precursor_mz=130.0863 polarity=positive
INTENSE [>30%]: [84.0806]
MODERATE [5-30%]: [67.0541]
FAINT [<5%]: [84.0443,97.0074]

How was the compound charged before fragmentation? [M+H]+. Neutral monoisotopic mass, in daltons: 129.0790. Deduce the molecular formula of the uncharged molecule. C6H11NO2. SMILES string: NC1(C(=O)O)CCCC1. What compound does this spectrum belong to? cycloleucine. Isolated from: Streptomyces hydrogenans. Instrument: Orbitrap ID-X. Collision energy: 30% (normalized).
